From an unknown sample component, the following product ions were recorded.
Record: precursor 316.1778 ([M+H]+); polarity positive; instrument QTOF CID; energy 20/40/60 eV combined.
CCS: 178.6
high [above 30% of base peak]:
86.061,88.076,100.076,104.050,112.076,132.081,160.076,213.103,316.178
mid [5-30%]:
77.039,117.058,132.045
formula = C16H21N5O2
smiles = CN(CCO)Cc1cn(C2CCN(c3ccccc3)C2=O)nn1
